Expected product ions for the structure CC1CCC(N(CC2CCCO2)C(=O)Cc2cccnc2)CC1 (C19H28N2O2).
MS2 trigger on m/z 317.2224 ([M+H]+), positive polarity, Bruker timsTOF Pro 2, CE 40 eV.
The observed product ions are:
mass=84.0812, height=9
mass=85.0653, height=30
mass=92.0498, height=28
mass=93.0574, height=8
mass=94.0651, height=2
mass=97.1015, height=7
mass=102.0918, height=37
mass=119.0611, height=6
mass=120.0448, height=100
mass=137.0717, height=34
mass=138.0554, height=7
mass=191.1188, height=3
mass=196.1698, height=2
mass=198.1857, height=8
mass=203.1182, height=3
mass=221.1294, height=71
Ion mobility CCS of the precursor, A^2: 186.6
